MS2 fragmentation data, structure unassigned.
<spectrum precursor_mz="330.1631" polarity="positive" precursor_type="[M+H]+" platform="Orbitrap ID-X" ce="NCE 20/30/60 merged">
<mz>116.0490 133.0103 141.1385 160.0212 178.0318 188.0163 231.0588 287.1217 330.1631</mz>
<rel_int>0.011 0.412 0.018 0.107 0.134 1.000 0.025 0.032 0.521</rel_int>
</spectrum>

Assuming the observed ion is [M+H]+, M is 330.1631 - 1.0073 = 329.1558 Da.
Elemental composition C18H23N3OS (-1.1 ppm, RDBE 9), picked from 18 formulas within 5 ppm.
Assigned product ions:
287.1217 C16H19N2OS+, loss of C2H5N
188.0163 C10H6NOS+, loss of C8H18N2
160.0212 C9H6NS+, loss of C9H18N2O
Output: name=1-(2-METHYLPROPYL)-4-[6-(THIOPHEN-2-YL)PYRIDINE-3-CARBONYL]PIPERAZINE; formula=C18H23N3OS; smiles=C(C(C)C)N1CCN(C(=O)c2ccc(-c3cccs3)nc2)CC1
Some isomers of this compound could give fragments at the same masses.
